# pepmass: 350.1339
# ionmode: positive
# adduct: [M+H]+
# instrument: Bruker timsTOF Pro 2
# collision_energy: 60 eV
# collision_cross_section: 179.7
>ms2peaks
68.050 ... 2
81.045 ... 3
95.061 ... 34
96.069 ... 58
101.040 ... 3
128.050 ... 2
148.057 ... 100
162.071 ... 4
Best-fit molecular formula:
C17H20FN3O2S
Tentative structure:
Cc1c(S(=O)(=O)N2CC3(CCCC3)c3c(F)cccc32)cnn1C
